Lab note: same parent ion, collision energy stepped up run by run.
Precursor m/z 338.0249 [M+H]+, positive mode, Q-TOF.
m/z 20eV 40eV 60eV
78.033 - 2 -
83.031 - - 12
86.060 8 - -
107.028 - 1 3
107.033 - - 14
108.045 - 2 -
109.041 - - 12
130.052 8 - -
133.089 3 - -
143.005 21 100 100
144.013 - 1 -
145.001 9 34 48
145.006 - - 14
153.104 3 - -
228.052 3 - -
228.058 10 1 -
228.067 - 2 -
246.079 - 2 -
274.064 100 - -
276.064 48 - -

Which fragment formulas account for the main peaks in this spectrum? 143.005 C7H5ClF+. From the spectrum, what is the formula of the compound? C12H13ClFNO5S. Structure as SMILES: O=C(O)C1COCCN1S(=O)(=O)Cc1c(F)cccc1Cl.
